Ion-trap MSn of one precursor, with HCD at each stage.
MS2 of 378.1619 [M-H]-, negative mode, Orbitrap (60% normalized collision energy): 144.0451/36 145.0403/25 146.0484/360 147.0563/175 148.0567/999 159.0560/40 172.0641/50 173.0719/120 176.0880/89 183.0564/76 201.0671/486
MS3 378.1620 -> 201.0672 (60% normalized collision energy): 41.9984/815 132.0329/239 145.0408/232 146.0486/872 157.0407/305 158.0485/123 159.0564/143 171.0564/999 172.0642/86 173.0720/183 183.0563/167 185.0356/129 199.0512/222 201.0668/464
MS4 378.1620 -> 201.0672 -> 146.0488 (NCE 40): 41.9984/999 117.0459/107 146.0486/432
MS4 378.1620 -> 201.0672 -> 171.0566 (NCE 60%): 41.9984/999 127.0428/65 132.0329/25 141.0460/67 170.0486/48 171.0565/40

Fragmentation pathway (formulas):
C22H21FN3O2- -(C11H12FN)-> C11H9N2O2- -(C3H3O)-> C8H6N2O-
C22H21FN3O2- -(C11H12FN)-> C11H9N2O2- -(CH2O)-> C10H7N2O-
{"formula": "C22H22FN3O2", "smiles": "O=C(CCCc1ccc2[nH]c(=O)[nH]c2c1)N1CC2(CCC2)c2c(F)cccc21"}
